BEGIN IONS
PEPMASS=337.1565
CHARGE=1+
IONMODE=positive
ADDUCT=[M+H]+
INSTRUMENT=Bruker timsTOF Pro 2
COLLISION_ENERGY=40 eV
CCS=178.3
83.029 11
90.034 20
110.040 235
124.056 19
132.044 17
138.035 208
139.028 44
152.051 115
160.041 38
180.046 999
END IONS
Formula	C17H21FN2O4
Smiles	CCOC(=O)CCN(C(=O)c1ccc(F)c(NC(C)=O)c1)C1CC1
Name	ethyl 3-[N-cyclopropyl-1-(3-acetamido-4-fluorophenyl)formamido]propanoate
